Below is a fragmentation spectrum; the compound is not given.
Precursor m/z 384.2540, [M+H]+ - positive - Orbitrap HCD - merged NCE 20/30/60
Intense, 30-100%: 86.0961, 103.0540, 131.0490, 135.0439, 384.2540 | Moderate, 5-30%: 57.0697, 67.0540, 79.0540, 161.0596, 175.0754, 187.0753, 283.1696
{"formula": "C24H33NO3", "name": "guineensine", "smiles": "C(=CC=CCCCCCCC=Cc1ccc2c(c1)OCO2)C(=O)NCC(C)C"}
